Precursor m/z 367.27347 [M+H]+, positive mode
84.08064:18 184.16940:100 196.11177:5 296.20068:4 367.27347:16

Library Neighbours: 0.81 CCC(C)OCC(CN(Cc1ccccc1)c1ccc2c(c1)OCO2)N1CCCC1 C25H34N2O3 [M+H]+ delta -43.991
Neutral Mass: 366.2671
Formula: C24H34N2O
Neutral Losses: C4H9N (pyrrolidine) to 296.20068
Name: bepridil
Smiles: CC(C)COCC(CN(Cc1ccccc1)c1ccccc1)N1CCCC1
Instrument: Orbitrap ID-X
Collision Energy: 20% (normalized)
